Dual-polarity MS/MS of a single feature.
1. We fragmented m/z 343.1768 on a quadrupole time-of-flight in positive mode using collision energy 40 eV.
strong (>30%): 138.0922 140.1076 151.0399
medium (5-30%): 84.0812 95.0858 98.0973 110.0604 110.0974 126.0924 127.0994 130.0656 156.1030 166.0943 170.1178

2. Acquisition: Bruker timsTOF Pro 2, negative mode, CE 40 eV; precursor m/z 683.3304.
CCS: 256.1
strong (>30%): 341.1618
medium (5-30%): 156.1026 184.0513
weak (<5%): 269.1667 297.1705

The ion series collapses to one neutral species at 342.1695 from 343.1768 as [M+H]+; 342.1688 from 683.3304 as [2M-H]-.
{"formula": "C18H22N4O3", "fragments": "from the [2M-H]- precursor, 341.1618 C18H21N4O3-; 184.0513 C10H6N3O-; 156.1026 C8H14NO2-", "smiles": "O=C(O)CCC1CCCCN1C(=O)Cn1cc(-c2ccccc2)nn1", "name": "3-{1-[2-(4-phenyl-1H-1,2,3-triazol-1-yl)acetyl]piperidin-2-yl}propanoic acid"}
